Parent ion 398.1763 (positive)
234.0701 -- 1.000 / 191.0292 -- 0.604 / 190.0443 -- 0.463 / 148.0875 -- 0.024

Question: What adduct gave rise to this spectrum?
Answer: [M+H]+
Question: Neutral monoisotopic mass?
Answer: 397.1685
Question: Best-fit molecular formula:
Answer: C19H23N7OS
Question: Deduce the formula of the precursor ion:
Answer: C19H24N7OS+
Question: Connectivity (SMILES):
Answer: Cn1cc(C(=O)NCCN2CCN(c3ncccn3)CC2)c(-c2cccs2)n1
Question: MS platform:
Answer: Bruker timsTOF Pro 2
Question: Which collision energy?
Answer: 40 eV
Question: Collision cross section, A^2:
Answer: 201.2
